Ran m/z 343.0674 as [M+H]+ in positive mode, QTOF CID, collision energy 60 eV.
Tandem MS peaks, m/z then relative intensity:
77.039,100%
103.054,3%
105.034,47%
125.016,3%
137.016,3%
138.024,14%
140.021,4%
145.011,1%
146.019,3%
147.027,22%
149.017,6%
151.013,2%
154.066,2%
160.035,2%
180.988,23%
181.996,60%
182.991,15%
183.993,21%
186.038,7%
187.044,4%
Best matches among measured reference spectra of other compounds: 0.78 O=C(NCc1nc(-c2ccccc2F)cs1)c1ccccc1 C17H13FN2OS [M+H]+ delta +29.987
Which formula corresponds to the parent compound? C18H15ClN2OS
Main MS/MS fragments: 187.044 C11H9NS+; 186.038 C11H8NS+; 105.034 C7H5O+; 77.039 C6H5+
Candidate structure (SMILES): Cc1sc(CNC(=O)c2ccccc2)nc1-c1ccc(Cl)cc1
